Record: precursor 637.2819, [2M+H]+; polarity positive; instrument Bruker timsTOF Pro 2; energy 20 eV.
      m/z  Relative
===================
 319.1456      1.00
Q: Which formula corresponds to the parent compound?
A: C17H19FN2O3
Q: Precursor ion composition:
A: C34H39F2N4O6+
Q: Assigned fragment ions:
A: 319.1456 C17H20FN2O3+
